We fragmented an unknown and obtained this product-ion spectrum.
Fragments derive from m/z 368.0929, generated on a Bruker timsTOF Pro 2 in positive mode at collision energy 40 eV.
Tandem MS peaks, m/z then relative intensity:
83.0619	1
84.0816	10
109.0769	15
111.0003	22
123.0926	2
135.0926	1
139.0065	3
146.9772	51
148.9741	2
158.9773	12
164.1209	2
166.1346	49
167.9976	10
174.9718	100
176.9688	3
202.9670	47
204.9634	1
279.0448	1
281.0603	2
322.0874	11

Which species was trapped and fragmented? [M+H]+. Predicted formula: C17H19Cl2N3O2. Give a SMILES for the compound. Cn1nccc1C1CCN(C(C(=O)O)c2ccc(Cl)c(Cl)c2)CC1.
